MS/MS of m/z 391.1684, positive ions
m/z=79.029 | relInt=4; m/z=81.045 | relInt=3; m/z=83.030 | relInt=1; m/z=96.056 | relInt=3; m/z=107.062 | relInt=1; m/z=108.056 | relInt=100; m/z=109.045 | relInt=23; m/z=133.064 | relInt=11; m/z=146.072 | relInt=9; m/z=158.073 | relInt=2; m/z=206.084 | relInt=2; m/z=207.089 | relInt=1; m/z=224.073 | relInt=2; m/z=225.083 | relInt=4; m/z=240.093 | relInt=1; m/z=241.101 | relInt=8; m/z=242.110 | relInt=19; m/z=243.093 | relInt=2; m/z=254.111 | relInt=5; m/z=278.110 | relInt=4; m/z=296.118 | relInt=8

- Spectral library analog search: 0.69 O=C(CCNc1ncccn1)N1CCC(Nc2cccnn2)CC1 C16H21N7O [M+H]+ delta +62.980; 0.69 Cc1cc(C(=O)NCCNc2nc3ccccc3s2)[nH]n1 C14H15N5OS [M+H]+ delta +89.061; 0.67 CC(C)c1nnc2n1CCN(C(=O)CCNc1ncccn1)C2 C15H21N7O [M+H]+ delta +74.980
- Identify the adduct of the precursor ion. [M+H]+
- Possible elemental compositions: C21H19FN6O (+1.8 ppm), C14H32Cl2N4O2S (-3.0 ppm), C23H25F3S (-4.6 ppm), C18H23FN6OS (-6.9 ppm), C15H24ClFN6O3 (+7.4 ppm); 117 CHNOPSFCl formulas within 10 ppm
- what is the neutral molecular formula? C21H19FN6O
- Structure, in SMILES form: O=C(CCNc1ncccn1)Nc1ccc2[nH]c(Cc3ccccc3F)nc2c1
- Instrument: Bruker timsTOF Pro 2
- Collision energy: 60 eV
- Collision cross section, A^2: 203.6
